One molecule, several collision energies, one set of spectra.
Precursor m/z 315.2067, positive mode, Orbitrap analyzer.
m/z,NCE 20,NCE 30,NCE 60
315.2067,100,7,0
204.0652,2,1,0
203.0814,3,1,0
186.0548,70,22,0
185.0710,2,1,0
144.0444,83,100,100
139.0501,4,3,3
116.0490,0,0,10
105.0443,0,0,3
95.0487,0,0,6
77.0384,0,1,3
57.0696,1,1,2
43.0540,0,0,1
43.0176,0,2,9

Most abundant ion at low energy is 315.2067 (C19H27N2O2+); at high energy it is 144.0444 (C9H6NO+).
adduct	[M+H]+
formula	C19H26N2O2
smiles	CCCCC(CC)CNC(=O)c1c(-c2ccccc2)noc1C
